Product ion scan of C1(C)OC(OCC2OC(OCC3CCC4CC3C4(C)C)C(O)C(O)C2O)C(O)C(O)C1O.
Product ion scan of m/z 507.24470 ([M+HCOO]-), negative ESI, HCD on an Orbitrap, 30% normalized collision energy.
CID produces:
# 5-30%
44.99776 [CHO2-]	101.02402 [C4H5O3-]	161.04507 [C6H9O5-]
# >30%
315.17934 [C16H27O6-]	461.23755 [C22H37O10-]
